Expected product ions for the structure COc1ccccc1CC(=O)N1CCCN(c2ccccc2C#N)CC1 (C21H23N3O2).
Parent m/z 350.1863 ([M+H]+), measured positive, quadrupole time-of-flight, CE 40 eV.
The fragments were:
{91.0543, 50%}, {93.0699, 10%}, {121.0651, 100%}, {131.0609, 7%}, {133.0769, 2%}, {145.0765, 13%}, {147.0921, 2%}, {157.0765, 2%}, {159.0921, 18%}, {173.1076, 4%}, {174.1032, 14%}, {185.1077, 6%}, {202.1344, 57%}
